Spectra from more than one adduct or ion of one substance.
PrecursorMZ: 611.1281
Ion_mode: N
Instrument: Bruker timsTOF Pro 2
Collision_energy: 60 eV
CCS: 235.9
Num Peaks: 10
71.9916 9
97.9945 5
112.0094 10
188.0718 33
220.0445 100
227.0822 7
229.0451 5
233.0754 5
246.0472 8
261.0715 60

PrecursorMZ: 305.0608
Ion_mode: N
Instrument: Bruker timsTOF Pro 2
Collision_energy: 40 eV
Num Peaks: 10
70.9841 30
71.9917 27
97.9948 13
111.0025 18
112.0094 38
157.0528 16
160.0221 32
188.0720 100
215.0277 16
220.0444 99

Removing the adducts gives 306.0677 from 611.1281 as [2M-H]-; 306.0681 from 305.0608 as [M-H]-.
Formula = C14H14N2O4S
Fragments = from the [M-H]- precursor, 215.0277 C11H7N2OS-, 111.0025 C4H3N2S-
Name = 2-({[3-(methoxymethyl)phenyl]formamido}methyl)-1,3-thiazole-4-carboxylic acid
Smiles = N(Cc1nc(C(=O)O)cs1)C(=O)c1cccc(COC)c1
